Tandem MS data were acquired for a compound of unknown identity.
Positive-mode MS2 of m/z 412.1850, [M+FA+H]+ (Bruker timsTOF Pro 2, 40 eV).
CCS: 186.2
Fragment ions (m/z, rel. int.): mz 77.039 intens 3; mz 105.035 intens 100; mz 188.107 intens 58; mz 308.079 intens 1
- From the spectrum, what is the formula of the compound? C21H23N3O3
- Identify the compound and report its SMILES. O=C(NC1CCCc2c(O)cccc21)c1cccc(C(=O)N2CCCC2)n1
